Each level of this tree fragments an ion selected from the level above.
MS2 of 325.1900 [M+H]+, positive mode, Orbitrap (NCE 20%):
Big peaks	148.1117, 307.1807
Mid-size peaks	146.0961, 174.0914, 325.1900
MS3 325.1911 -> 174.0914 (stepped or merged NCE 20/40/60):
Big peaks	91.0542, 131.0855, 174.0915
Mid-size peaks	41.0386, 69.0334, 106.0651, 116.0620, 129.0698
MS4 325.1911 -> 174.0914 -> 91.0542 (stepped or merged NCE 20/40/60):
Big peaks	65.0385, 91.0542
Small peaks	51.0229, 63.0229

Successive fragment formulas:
C20H25N2O2+ -(C9H13NO)-> C11H12NO+ -(C4H5NO)-> C7H7+
1. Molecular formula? C20H24N2O2
2. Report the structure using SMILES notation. CC(O)c1ccc(CNC(=O)N2CCC(c3ccccc3)C2)cc1
